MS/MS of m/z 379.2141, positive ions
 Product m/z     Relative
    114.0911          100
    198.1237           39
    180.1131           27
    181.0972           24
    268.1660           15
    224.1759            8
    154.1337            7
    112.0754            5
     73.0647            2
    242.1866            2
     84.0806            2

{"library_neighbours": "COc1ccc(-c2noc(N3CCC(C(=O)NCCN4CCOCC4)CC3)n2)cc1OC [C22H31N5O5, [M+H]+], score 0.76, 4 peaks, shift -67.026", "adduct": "[M+H]+", "formula": "C19H27FN4O3", "fragments": "198.1237 C9H16N3O2+; 180.1131 C9H14N3O+; 114.0911 C6H12NO+", "smiles": "CC(C)C(=O)NCCNC(=O)C1CCCN(C(=O)Nc2ccccc2F)C1", "instrument": "Orbitrap ID-X", "collision_energy": "30% (normalized)"}
